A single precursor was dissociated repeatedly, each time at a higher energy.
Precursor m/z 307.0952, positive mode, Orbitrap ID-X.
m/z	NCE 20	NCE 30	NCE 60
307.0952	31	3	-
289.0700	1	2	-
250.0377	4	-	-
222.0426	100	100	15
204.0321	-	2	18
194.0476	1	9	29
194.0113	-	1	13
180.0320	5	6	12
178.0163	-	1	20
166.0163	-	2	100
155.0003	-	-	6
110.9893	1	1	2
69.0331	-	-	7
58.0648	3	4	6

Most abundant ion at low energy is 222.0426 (C10H9ClN3O+); at high energy it is 166.0163 (C7H5ClN3+).
adduct: [M+H]+
formula: C14H15ClN4O2
smiles: N#Cc1cnc(N2CCOC(C(=O)NC3CC3)C2)c(Cl)c1
name: 4-(3-chloro-5-cyanopyridin-2-yl)-N-cyclopropylmorpholine-2-carboxamide
